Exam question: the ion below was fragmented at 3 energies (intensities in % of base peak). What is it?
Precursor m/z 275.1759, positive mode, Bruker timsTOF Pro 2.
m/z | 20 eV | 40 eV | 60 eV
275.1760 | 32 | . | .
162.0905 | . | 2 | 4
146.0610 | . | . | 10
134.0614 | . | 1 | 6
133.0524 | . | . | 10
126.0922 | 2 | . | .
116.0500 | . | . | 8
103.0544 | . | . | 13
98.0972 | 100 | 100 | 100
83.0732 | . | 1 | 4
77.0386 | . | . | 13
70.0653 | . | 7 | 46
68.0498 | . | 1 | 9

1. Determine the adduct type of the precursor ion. [M+H]+
2. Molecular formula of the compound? C16H22N2O2
3. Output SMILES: CCN(CC(=O)N1CCCc2cccc(O)c21)C1CC1
